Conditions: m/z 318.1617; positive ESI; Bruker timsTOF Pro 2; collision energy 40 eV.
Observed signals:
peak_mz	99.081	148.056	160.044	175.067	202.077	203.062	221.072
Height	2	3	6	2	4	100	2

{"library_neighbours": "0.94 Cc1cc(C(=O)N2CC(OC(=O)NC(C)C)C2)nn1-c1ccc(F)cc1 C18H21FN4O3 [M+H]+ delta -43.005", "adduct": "[M+H]+", "formula": "C17H20FN3O2", "fragments": "203.062 C11H8FN2O+, 202.077 C11H9FN3+, 160.044 C9H5FN2+", "groups": "amide; benzene ring; pyrazole; aryl fluoride", "name": "N-(3-ethyloxolan-3-yl)-1-(4-fluoro-2-methylphenyl)-1H-pyrazole-3-carboxamide", "smiles": "n1c(C(=O)NC2(CC)CCOC2)ccn1-c1ccc(F)cc1C"}
